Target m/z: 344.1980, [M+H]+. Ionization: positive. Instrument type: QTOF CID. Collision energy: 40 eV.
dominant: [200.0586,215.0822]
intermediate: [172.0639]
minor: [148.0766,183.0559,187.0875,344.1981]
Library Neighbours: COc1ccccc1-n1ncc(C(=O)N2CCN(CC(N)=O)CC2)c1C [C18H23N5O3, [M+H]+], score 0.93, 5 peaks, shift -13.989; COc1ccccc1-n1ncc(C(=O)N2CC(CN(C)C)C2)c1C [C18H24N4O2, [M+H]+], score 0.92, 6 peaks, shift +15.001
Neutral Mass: 343.1896
Formula: C19H25N3O3
Smiles: COc1ccccc1-n1ncc(C(=O)N2CCC(C)C(OC)C2)c1C
